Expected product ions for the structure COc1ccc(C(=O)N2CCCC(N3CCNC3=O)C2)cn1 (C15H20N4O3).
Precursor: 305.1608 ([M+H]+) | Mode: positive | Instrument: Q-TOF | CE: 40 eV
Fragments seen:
big peaks (>30%): 136.040 [C7H6NO2+] | mid-size peaks (5-30%): 108.045 [C6H6NO+],95.013 | small peaks (<5%): 80.050 [C5H6N+]
CCS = 168.0
